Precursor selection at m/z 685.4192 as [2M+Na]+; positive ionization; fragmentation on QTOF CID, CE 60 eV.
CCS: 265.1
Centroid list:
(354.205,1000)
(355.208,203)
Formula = C20H29NO3
